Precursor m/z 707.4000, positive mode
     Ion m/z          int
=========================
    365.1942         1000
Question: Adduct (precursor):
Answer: [2M+Na]+
Question: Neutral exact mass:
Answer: 342.2056
Question: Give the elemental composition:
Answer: C19H26N4O2
Question: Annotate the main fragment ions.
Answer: 365.1942 C19H26N4NaO2+
Question: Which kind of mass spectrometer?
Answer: Bruker timsTOF Pro 2
Question: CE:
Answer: 20 eV
Question: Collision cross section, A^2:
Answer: 263.3
